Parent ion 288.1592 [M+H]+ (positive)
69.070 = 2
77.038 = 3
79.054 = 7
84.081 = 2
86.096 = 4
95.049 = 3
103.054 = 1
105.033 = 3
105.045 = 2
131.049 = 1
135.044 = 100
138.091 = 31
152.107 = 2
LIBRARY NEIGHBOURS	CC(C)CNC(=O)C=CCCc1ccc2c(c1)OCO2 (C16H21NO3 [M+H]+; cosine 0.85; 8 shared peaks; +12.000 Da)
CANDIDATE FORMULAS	C7H19F2N7O3 (+0.6 ppm), C17H21NO3 (-0.8 ppm), C9H23ClFN5O2 (-1.8 ppm), C12H24F3NOS (-4.0 ppm), C14H22FNO4 (-4.7 ppm); 12 CHNOPSFCl formulas within 5 ppm
FORMULA	C17H21NO3
FRAGMENTS	138.091 C8H12NO+; 135.044 C8H7O2+; 95.049 C6H7O+; 86.096 C5H12N+; 79.054 C6H7+
RDBE	8
CLASS	Organoheterocyclic compounds / Benzodioxoles
NP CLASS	Alkaloids > Lysine alkaloids > Piperidine alkaloids
SMILES	O=C(C=CCCc1ccc2c(c1)OCO2)N1CCCCC1
NAME	Piperanine
MAIN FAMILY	Piperaceae
INSTRUMENT	Orbitrap ID-X
COLLISION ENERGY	NCE 60
